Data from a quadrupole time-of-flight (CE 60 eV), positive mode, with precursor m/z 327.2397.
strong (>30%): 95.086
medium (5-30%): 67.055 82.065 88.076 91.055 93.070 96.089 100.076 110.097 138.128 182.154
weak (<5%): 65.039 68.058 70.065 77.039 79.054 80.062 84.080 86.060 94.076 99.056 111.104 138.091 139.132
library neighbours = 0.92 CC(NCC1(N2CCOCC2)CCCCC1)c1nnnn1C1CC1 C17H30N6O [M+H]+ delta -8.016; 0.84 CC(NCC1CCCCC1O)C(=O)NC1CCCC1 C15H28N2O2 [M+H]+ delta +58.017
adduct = [M+H]+
neutral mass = 326.2318
formula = C16H30N4O3
fragments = 182.154 C11H20NO+, 138.128 C9H16N+, 110.097 C7H12N+, 100.076 C5H10NO+, 95.086 C7H11+, 93.070 C7H9+, 88.076 C4H10NO+, 67.055 C5H7+
diagnostic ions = 100.076 = methylene-morpholinium
smiles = CNC(=O)NC(=O)C(C)NCC1(N2CCOCC2)CCCCC1
name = 3-methyl-1-[2-({[1-(morpholin-4-yl)cyclohexyl]methyl}amino)propanoyl]urea
